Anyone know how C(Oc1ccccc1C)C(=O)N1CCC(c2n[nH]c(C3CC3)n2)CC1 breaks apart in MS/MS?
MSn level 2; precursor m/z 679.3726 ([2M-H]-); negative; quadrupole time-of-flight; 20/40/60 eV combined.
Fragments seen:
strong (>30%): 339.182
medium (5-30%): 191.131 107.050
Ion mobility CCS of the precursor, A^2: 274.5
